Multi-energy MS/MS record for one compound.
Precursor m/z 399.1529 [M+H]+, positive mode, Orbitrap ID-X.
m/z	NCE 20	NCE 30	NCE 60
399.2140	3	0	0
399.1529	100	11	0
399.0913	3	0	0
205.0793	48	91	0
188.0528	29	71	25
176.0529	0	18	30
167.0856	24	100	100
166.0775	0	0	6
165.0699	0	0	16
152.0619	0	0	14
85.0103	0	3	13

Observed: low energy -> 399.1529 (C25H23N2OS+) base peak; high energy -> 167.0856 (C13H11+) base peak.
Fragments: 205.0793 C11H13N2S+; 188.0528 C11H10NS+; 176.0529 C10H10NS+; 167.0856 C13H11+; 165.0699 C13H9+
Formula: C25H22N2OS
Smiles: O=C(NCCc1csc(-c2ccccc2)n1)C(c1ccccc1)c1ccccc1
